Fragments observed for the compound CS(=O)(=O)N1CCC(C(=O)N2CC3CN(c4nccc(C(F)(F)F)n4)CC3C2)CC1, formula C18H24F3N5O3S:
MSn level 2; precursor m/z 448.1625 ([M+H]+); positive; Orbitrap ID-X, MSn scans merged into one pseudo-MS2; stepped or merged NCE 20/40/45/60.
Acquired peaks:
tall [> 30 %]: 84.0807 [C5H10N+] / 162.0583 [C6H12NO2S+] / 259.1165 [C11H14F3N4+] / 448.1618 [C18H25F3N5O3S+] | medium [5–30 %]: 44.0495 [C2H6N+] / 56.0495 [C3H6N+] / 108.0113 [C2H6NO2S+] / 176.0431 [C6H5F3N3+]
